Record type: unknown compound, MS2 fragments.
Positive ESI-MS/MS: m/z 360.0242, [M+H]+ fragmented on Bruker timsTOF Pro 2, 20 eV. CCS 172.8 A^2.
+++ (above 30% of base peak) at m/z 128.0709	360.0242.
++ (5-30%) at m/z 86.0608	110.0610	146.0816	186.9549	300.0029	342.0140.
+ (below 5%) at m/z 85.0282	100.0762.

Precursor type [M+H]+; M(neutral) = 360.0242 - 1.0073 = 359.0169 Da.
Allowing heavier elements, C14H15BrFNO4 fits at +0.2 ppm (RDBE 7).
Main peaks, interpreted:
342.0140 C14H14BrFNO3+, loss of water (H2O)
300.0029 C12H12BrFNO2+, loss of acetic acid (C2H4O2)
186.9549 C7H5BrF+, loss of C7H11NO4
146.0816 C6H12NO3+, loss of C8H4BrFO
128.0709 C6H10NO2+, loss of C8H6BrFO2
Substructures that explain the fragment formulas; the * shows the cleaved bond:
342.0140 *C(=O)CC1CN(C(=O)Cc2ccc(F)c(Br)c2)CCO1
300.0029 *C1CN(C(=O)Cc2ccc(F)c(Br)c2)CCO1
186.9549 *Cc1ccc(F)c(Br)c1
146.0816 *N1CCOC(CC(=O)O)C1
Our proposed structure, O=C(O)CC1CN(C(=O)Cc2ccc(F)c(Br)c2)CCO1, matches the formula C14H15BrFNO4.
